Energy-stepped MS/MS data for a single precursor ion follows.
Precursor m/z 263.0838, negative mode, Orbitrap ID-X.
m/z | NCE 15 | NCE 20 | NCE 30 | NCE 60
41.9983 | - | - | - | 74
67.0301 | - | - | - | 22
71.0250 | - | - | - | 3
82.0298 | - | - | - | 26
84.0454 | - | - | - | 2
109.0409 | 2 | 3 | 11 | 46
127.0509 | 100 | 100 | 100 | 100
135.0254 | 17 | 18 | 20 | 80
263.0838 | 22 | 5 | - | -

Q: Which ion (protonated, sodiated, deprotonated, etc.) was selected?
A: [M-H]-
Q: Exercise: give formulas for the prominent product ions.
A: 135.0254 C8H4FO-; 127.0509 C5H7N2O2-; 109.0409 C5H5N2O-; 82.0298 C4H4NO-; 67.0301 C3H3N2-; 41.9983 CNO-
Q: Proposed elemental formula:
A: C13H13FN2O3
Q: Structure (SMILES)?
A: O=C1CCC(NC(=O)Cc2ccc(F)cc2)C(=O)N1
